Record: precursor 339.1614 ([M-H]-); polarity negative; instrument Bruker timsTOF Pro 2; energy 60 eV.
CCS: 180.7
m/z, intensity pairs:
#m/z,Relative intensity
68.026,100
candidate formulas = C14H24N6O2S (+1.6 ppm), C9H19F3N10O (-2.5 ppm), C15H29FO5S (-9.7 ppm); 45 CHNOPSFCl formulas within 10 ppm
formula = C14H24N6O2S
precursor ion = C14H23N6O2S-
smiles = Cc1nn(CC(C)C)c(C)c1S(=O)(=O)NC(C)Cn1cncn1
